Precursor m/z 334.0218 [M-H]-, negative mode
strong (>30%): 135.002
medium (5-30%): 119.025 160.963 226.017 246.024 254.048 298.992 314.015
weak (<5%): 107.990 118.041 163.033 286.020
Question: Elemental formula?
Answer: C15H11ClFN3OS
Question: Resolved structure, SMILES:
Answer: CC(Sc1cc(C#N)ccn1)C(=O)Nc1cc(Cl)ccc1F
Question: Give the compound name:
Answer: N-(5-chloro-2-fluorophenyl)-2-[(4-cyanopyridin-2-yl)sulfanyl]propanamide
Question: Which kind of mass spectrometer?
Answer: Bruker timsTOF Pro 2
Question: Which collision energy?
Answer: 20/40/60 eV combined
Question: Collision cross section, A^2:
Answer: 185.7
